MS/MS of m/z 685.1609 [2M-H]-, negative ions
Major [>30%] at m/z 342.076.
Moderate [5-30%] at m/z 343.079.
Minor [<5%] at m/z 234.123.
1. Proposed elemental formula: C13H17N3O6S
2. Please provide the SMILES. O=C(O)C1(C(=O)N2CCN(S(=O)(=O)Cc3ccon3)CC2)CC1
3. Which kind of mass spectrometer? Bruker timsTOF Pro 2
4. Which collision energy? 20 eV
5. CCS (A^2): 240.7
